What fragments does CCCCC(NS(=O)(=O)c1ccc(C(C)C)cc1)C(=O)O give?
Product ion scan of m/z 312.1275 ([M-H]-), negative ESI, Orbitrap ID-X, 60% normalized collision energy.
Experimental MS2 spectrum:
large (30-100%):
63.9617 134.0964 183.0470 198.0578
medium (5-30%):
78.9726 79.9804 135.0804
small (0-5%):
61.9699 118.0652
